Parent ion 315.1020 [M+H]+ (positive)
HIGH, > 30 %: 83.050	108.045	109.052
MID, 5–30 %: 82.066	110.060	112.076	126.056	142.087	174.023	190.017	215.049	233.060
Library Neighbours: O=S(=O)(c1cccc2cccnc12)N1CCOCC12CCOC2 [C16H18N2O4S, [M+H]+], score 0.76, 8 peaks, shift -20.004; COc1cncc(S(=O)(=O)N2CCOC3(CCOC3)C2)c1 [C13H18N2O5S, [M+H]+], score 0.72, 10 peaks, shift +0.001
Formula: C13H18N2O5S
Precursor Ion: C13H19N2O5S+
Groups: methoxy, sulfonamide, pyridine, morpholine
Smiles: COc1cncc(S(=O)(=O)N2CCOCC23CCOC3)c1
Instrument: Bruker timsTOF Pro 2
Collision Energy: 40 eV
Ccs: 167.7
